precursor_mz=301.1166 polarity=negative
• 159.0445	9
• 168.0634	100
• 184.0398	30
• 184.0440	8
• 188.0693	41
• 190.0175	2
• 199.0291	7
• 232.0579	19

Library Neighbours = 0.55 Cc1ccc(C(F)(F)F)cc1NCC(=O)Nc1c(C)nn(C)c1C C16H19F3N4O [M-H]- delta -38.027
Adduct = [M-H]-
Formula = C14H17F3N2O2
Fragments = 188.0693 C9H9F3N-, 168.0634 C9H8F2N-
Groups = amide; aniline nitrogen; benzene ring; morpholine; trifluoromethyl
Smiles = Cc1ccc(C(F)(F)F)cc1NCC(=O)N1CCOCC1
Instrument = Bruker timsTOF Pro 2
Collision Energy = 40 eV
Ccs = 164.1
